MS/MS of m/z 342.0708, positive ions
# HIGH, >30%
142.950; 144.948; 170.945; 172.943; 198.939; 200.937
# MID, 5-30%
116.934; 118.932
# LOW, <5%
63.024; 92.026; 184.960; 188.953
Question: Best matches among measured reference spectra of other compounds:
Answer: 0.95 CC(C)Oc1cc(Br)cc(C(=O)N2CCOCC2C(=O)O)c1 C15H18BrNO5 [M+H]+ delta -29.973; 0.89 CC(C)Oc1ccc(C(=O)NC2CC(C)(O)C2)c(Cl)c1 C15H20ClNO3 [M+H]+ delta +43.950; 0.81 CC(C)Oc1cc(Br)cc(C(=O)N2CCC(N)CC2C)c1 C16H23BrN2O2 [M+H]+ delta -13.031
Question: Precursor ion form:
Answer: [M+H]+
Question: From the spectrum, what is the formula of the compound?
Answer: C15H20BrNO3
Question: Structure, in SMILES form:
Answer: CC(C)Oc1cc(Br)cc(C(=O)N2CCC(O)CC2)c1
Question: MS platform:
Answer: Bruker timsTOF Pro 2
Question: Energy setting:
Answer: 60 eV
Question: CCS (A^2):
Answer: 177.8
